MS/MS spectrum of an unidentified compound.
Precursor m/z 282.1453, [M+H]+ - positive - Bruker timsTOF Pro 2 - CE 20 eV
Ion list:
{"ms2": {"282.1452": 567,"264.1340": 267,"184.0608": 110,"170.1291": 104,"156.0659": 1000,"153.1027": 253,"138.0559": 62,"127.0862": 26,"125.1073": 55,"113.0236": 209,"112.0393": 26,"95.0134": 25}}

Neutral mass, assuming [M+H]+: 282.1453 - 1.0073 = 281.1380 Da.
Candidate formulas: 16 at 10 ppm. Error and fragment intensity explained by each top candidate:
C13H19N3O4 +1.7 ppm, 100%
C11H21F2N3OS +2.4 ppm, 95%
C11H24NO5P -4.2 ppm, 29%
C8H20ClN7O2 +4.7 ppm, 26%
C12H22F2NO2P +8.5 ppm, 30%
Under C13H19N3O4, m/z 138.0559 reads as C7H8NO2+; under C11H21F2N3OS it has no valid formula.
The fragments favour C13H19N3O4 (+1.7 ppm; RDBE 6).
Can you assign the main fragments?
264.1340 C13H18N3O3+, loss of water (H2O)
170.1291 C8H16N3O+, loss of C5H4O3
156.0659 C7H10NO3+, loss of C6H10N2O
153.1027 C8H13N2O+, loss of C5H7NO3
138.0559 C7H8NO2+, loss of C6H12N2O2
125.1073 C7H13N2+, loss of C6H7NO4
113.0236 C5H5O3+, loss of C8H15N3O
Q: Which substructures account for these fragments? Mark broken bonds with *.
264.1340 *C(=O)C1(C(=O)NC(C)c2nc(C(C)(C)C)no2)CC1
170.1291 *NC(C)c1nc(C(C)(C)C)no1
156.0659 *C(C)NC(=O)C1(C(=O)O)CC1
153.1027 *C(C)c1nc(C(C)(C)C)no1
The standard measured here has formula C13H19N3O4 and structure o1nc(C(C)(C)C)nc1C(C)NC(=O)C1(C(=O)O)CC1.
WARNING: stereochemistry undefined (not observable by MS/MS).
